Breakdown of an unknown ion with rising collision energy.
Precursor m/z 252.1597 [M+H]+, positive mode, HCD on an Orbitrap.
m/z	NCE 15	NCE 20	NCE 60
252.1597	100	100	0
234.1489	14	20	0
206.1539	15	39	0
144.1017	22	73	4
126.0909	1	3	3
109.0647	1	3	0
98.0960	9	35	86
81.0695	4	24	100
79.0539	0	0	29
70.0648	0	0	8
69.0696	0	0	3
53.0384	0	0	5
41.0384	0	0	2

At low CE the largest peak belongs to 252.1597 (C14H22NO3+); by high CE, 81.0695 (C6H9+) is largest.
Which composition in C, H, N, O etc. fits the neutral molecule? C14H21NO3. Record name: 1-(cyclohex-3-ene-1-carbonyl)-3-methylpiperidine-3-carboxylic acid. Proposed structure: CC1(C(=O)O)CCCN(C(=O)C2CC=CCC2)C1.
